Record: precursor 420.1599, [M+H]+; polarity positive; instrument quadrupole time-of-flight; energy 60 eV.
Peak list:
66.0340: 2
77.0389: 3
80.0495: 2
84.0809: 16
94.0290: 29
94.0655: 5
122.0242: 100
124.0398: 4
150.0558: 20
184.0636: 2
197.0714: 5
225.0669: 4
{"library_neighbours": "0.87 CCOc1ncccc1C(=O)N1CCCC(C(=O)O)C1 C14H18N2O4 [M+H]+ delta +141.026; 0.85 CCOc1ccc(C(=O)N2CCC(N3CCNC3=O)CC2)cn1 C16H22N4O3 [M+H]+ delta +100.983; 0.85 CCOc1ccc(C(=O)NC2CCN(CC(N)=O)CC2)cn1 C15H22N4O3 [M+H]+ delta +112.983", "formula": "C20H25N3O5S", "rdbe": "10", "smiles": "CCOc1ncccc1C(=O)Nc1ccc(OC)c(S(=O)(=O)N2CCCCC2)c1", "name": "2-ethoxy-N-[4-methoxy-3-(piperidine-1-sulfonyl)phenyl]pyridine-3-carboxamide"}
